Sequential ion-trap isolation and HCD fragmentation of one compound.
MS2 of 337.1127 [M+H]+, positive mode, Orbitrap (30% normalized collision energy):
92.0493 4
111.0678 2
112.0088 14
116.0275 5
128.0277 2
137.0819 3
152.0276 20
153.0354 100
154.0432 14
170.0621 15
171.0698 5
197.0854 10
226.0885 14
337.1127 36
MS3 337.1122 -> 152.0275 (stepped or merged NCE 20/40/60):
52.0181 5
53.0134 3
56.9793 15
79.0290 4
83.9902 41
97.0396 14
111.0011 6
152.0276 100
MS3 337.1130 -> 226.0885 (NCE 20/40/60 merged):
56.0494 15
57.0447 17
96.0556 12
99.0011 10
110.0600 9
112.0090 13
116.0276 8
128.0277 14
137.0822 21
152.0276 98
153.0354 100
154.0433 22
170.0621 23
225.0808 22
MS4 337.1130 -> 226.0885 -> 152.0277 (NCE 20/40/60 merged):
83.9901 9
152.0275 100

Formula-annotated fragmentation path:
C15H18FN4O2S+ -(C9H12FNO2)-> C6H6N3S+
Which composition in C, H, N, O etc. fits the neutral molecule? C15H17FN4O2S
Assigned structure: c1cccc(F)c1OC(C)C(=O)NC1CN(c2nnc(C)s2)C1
